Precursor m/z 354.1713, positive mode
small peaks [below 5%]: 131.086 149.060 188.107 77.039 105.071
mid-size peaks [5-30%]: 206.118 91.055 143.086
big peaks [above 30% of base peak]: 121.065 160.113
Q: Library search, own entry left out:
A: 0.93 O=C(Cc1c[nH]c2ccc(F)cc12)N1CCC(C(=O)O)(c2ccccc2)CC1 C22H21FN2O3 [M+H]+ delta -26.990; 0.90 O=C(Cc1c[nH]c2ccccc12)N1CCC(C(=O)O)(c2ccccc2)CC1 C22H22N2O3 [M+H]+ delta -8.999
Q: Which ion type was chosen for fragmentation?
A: [M+H]+
Q: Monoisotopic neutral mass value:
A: 353.1627
Q: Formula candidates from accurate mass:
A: C19H20FN5O (-3.3 ppm), C21H23NO4 (+3.7 ppm), C14H25F6NS (+8.0 ppm); 50 CHNOPSFCl formulas within 10 ppm
Q: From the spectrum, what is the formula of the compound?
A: C21H23NO4
Q: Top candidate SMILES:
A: COc1cccc(CC(=O)N2CCC(C(=O)O)(c3ccccc3)CC2)c1
Q: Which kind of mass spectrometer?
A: Bruker timsTOF Pro 2
Q: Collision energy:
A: 40 eV
Q: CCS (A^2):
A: 188.7
